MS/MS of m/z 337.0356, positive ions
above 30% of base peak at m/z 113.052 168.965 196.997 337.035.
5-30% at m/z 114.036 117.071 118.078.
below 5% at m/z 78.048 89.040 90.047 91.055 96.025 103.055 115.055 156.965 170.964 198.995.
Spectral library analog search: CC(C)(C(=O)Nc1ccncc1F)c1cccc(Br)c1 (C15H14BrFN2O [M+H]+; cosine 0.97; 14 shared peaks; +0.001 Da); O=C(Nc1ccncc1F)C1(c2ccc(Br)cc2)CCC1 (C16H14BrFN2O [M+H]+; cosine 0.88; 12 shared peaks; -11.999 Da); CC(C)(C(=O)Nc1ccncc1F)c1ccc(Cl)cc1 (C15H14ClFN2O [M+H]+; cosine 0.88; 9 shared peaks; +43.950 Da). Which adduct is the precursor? [M+H]+. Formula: C15H14BrFN2O. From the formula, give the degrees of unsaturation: 9. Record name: 2-(4-bromophenyl)-N-(3-fluoropyridin-4-yl)-2-methylpropanamide. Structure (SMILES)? CC(C)(C(=O)Nc1ccncc1F)c1ccc(Br)cc1. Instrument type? Bruker timsTOF Pro 2. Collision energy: stepped 20/40/60 eV.
